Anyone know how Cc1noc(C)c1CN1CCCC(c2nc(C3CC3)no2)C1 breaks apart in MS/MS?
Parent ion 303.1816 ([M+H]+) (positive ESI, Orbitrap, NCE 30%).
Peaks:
big peaks, above 30% of base peak: 110.0598. mid-size peaks, 5-30%: 68.0493	106.0651	165.0067	194.1289	303.1817. small peaks, below 5%: 195.0655.
